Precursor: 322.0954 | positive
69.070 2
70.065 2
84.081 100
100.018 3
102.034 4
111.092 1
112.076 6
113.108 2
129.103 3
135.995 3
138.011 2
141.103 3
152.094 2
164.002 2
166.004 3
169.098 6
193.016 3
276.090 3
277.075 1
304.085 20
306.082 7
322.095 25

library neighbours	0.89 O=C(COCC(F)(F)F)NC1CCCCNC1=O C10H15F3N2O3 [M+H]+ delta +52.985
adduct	[M+H]+
formula	C15H16ClN3O3
rdbe	9
groups	amide, lactam, nitrile, benzene ring, aryl chloride
smiles	c1cc(C#N)cc(Cl)c1OCC(=O)NC1CCCCNC1=O
instrument	Bruker timsTOF Pro 2
collision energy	stepped 20/40/60 eV
ccs	177.0
